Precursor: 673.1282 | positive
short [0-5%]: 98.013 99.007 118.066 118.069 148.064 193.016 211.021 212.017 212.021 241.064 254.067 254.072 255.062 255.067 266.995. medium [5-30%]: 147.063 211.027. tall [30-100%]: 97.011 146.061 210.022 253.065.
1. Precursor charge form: [2M+H]+
2. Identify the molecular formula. C15H16N2O3S2
3. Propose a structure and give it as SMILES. CN(Cc1ccsc1)S(=O)(=O)c1ccc2c(c1)C(=O)NCC2
4. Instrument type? Bruker timsTOF Pro 2
5. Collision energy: 60 eV
6. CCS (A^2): 239.6
